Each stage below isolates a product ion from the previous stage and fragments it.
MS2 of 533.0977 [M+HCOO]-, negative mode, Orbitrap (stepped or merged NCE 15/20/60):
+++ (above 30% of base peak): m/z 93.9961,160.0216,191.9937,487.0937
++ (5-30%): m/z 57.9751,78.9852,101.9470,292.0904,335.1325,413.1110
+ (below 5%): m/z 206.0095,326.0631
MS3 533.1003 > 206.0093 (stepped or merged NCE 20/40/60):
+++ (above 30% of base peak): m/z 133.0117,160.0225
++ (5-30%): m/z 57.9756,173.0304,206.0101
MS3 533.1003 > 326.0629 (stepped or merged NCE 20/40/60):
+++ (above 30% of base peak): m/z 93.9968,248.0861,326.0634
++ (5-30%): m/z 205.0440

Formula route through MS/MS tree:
C23H25N4O5S3- -(C10H9NO2S)-> C13H16N3O3S2-
{"formula": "C22H24N4O3S3", "smiles": "CS(=O)(=O)N1CCN(c2ccccc2NC(=O)CSc2nc(-c3ccccc3)cs2)CC1"}
